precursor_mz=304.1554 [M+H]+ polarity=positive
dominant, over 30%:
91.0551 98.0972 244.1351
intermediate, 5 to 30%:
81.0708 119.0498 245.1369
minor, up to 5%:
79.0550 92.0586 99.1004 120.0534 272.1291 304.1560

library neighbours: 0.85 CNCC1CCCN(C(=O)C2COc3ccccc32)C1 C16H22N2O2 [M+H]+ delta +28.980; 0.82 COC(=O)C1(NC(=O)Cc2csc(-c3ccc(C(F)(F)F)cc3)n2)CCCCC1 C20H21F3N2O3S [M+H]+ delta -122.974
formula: C17H21NO4
smiles: COC(=O)C1(NC(=O)C2Cc3ccccc3O2)CCCCC1
instrument: Bruker timsTOF Pro 2
collision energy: 20/40/60 eV combined
